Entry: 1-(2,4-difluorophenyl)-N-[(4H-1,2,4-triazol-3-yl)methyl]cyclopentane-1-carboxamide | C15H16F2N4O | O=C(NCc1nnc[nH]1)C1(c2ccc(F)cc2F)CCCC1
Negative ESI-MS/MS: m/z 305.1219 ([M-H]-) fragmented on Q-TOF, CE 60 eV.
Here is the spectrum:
204.0830   999; 186.0701   46; 184.0562   48; 177.0723   176; 176.0865   49; 176.0437   34; 175.0447   302; 174.0746   51; 162.0341   48; 150.0358   679; 149.0280   557; 148.0586   52; 95.0311   40
